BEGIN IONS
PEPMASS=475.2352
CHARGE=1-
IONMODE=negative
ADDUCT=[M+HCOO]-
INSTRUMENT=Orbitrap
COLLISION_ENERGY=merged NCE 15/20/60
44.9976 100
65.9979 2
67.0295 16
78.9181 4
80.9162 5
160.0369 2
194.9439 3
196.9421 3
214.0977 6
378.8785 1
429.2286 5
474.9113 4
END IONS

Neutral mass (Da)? 430.2369
Possible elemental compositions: C26H30N4O2 (+0.3 ppm), C23H39FO2S2 (-1.3 ppm), C23H31FN4O3 (-2.4 ppm), C15H33ClF2N8O2 (-3.0 ppm); 53 CHNOPSFCl formulas within 5 ppm
Empirical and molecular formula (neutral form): C26H30N4O2
Note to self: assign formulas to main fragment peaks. 429.2286 C26H29N4O2-, 214.0977 C12H12N3O-, 67.0295 C3H3N2-
Hydrogen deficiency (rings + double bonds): 14
Translate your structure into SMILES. C1CC(C(=O)NCCc2ccccc2)CCN1c1cc(Oc2cc(C)cc(C)c2)ncn1
Which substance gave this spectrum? 1-[6-(3,5-dimethylphenoxy)pyrimidin-4-yl]-N-(2-phenylethyl)piperidine-4-carboxamide
